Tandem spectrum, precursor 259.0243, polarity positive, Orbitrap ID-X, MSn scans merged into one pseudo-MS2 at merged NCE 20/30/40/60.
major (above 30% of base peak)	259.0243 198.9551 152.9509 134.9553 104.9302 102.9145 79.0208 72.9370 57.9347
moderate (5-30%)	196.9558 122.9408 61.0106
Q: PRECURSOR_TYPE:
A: [M+Na]+
Q: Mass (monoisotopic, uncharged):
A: 236.0353
Q: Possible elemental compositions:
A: C11H9ClN2O2 (-0.7 ppm), C6H10Cl2N6 (+2.9 ppm), C6H12ClF3N2S (-4.7 ppm); 12 CHNOPSFCl formulas within 5 ppm
Q: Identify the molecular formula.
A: C11H9ClN2O2
